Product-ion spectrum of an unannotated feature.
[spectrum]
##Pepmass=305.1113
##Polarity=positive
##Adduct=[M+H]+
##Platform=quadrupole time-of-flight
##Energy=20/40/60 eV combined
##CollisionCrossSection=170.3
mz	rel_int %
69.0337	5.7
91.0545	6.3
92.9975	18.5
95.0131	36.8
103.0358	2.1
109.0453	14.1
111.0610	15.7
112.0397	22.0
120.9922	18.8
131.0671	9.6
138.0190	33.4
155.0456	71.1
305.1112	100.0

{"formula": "C13H15F3N2O3", "smiles": "NC(=O)c1cc(C(=O)NC2CCCC(C(F)(F)F)C2)co1", "name": "N4-[3-(trifluoromethyl)cyclohexyl]furan-2,4-dicarboxamide"}
